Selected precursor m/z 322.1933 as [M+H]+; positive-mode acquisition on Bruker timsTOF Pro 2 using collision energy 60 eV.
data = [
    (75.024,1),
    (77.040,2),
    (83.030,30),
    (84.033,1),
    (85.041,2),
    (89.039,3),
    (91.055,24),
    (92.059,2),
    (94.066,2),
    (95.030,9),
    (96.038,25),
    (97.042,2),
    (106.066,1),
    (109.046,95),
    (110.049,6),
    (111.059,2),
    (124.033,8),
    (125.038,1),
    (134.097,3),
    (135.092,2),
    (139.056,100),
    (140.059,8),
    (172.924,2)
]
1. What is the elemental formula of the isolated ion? C17H25FN3O2+
2. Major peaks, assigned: 139.056 C8H8FO+, 109.046 C7H6F+, 83.030 C5H4F+
3. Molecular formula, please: C17H24FN3O2
4. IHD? 7
5. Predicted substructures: methoxy, tertiary amine, urea, benzene ring, piperidine, aryl fluoride
6. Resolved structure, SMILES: COc1cc(F)cc(CN2CCC3C(C2)NC(=O)N3C(C)C)c1
